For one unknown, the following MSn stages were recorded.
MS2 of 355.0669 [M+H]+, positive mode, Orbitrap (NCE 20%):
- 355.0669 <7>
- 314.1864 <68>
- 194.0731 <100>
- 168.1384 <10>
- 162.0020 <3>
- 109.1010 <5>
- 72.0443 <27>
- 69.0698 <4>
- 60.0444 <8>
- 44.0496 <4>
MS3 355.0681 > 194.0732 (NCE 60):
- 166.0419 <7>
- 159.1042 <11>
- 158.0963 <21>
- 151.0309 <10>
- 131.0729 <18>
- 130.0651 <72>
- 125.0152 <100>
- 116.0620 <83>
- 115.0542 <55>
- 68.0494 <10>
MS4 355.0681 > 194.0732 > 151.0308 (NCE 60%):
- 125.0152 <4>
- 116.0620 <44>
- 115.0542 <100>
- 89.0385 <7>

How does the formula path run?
C16H17ClFN2O2S+ -(C5H4FNO2S)-> C11H13ClN+ -(C2H5N)-> C9H8Cl+
- Which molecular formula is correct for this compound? C16H16ClFN2O2S
- Report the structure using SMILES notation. O=S(=O)(c1cncc(F)c1)N1CCCC1Cc1ccccc1Cl
